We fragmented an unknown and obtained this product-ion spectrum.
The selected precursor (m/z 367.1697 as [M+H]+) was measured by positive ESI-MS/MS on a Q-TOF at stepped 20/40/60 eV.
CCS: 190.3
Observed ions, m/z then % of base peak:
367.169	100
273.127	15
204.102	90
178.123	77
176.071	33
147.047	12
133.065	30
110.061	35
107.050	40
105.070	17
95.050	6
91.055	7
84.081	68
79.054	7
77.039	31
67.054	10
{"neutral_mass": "366.1613", "formula": "C18H26N2O4S", "smiles": "CS(=O)(=O)CC1(CNC(=O)N2CCC(Oc3ccccc3)CC2)CC1"}
